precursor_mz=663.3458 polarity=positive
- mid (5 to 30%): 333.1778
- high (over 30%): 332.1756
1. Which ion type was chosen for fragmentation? [2M+H]+
2. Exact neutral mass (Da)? 331.1685
3. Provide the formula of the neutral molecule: C21H21N3O
4. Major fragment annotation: 332.1756 C21H22N3O+
5. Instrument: Bruker timsTOF Pro 2
6. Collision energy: 20 eV
7. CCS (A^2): 245.4
